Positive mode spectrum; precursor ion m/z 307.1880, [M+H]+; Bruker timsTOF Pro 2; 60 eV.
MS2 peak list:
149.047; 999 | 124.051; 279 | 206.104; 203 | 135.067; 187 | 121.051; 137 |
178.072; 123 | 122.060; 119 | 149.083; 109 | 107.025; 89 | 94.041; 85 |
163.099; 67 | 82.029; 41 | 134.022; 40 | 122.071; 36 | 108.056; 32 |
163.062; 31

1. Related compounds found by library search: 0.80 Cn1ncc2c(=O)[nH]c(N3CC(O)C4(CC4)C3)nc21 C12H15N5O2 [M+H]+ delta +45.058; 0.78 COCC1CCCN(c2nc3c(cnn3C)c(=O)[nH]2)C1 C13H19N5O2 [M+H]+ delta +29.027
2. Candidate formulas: C14H22N6O2 (+1.0 ppm), C9H23ClN10 (+3.8 ppm), C9H22F4N6O (+5.2 ppm), C18H26O4 (-7.8 ppm); 19 CHNOPSFCl formulas within 10 ppm
3. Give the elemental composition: C14H22N6O2
4. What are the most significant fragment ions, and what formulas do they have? 206.104 C9H12N5O+, 178.072 C7H8N5O+, 163.062 C7H7N4O+, 149.047 C6H5N4O+, 122.060 C7H8NO+, 121.051 C5H5N4+, 82.029 C4H4NO+
5. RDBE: 7
6. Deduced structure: CCN(CC(=O)NC(C)(C)C)c1nc2c(cnn2C)c(=O)[nH]1
